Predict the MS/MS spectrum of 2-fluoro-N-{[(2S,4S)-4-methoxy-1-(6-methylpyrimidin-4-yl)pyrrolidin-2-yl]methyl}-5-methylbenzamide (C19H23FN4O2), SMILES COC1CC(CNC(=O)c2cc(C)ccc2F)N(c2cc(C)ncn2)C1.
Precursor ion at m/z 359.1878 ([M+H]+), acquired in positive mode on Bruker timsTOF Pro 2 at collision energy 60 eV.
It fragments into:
# S (over 30%)
109.047,134.072,137.040 [C8H6FO+],174.104
# M (5 to 30%)
83.029,93.045 [C5H5N2+],107.061,122.072 [C6H8N3+]
